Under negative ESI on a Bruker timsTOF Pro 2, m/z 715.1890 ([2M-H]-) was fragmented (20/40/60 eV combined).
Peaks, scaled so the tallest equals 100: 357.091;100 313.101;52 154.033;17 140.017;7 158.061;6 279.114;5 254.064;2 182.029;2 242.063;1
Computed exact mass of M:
358.0987
Which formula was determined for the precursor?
C36H35N4O8S2-
Assigned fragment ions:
357.091 C18H17N2O4S-, 313.101 C17H17N2O2S-, 154.033 C7H8NOS-
Annotation, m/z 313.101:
C17H17N2O2S-
Give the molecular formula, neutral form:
C18H18N2O4S
Sum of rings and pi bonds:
11
Which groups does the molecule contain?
carboxylic acid; amide; benzene ring; thiophene
Identify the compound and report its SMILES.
C1(C(=O)O)Cc2ccccc2CN1C(=O)c1ccc(CNC(C)=O)s1
